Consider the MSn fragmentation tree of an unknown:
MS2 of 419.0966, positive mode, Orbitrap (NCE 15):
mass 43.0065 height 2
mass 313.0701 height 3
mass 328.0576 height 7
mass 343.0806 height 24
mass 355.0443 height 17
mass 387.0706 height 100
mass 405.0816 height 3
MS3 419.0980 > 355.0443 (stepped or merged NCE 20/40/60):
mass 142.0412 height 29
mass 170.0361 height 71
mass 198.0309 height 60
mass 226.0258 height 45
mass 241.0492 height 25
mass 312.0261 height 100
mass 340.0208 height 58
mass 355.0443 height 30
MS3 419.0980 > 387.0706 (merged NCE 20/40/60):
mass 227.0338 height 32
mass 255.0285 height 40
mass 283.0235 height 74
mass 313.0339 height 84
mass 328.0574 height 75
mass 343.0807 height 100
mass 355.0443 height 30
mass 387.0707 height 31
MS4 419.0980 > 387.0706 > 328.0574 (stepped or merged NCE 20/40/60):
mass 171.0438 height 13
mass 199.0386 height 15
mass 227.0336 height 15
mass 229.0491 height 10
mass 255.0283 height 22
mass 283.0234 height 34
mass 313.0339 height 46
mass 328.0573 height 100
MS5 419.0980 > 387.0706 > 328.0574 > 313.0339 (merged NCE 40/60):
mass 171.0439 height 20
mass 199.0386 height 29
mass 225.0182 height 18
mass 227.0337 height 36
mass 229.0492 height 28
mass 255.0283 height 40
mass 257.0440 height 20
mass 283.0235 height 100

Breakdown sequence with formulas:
C20H19O10+ -(C2H8O2)-> C18H11O8+
C20H19O10+ -(CH4O)-> C19H15O9+ -(C2H3O2)-> C17H12O7+ -(CH3)-> C16H9O7+
Name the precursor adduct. [M+H]+. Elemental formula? C20H18O10. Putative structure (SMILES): COC(=O)c1cc(OC)c2c(c1-c1c(C(=O)OC)cc(OC)c3c1OCO3)OCO2. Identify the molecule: Bifendate.
